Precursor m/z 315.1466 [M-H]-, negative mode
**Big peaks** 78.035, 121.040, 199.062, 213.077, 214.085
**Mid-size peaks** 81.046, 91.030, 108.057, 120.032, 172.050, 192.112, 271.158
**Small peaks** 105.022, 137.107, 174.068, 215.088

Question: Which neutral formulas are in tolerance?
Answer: C16H20N4O3 (+1.1 ppm), C11H21ClN8O (+3.8 ppm), C15H24O7 (+5.3 ppm), C16H20F4N2 (-7.5 ppm); 37 CHNOPSFCl formulas within 10 ppm
Question: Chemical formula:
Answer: C16H20N4O3
Question: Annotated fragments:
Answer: 271.158 C15H19N4O-; 213.077 C11H9N4O-; 199.062 C10H7N4O-; 121.040 C6H5N2O-; 108.057 C5H6N3-; 91.030 C5H3N2-; 81.046 C4H5N2-; 78.035 C5H4N-
Question: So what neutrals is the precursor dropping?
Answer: CO2 (carbon dioxide) to 271.158
Question: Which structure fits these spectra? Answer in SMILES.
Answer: Cn1cc(C(NC(=O)c2cccc(C(=O)O)n2)C(C)(C)C)cn1
Question: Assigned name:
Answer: 6-{[2,2-dimethyl-1-(1-methyl-1H-pyrazol-4-yl)propyl]carbamoyl}pyridine-2-carboxylic acid
Question: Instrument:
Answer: Bruker timsTOF Pro 2
Question: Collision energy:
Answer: 40 eV
Question: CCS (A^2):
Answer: 178.9
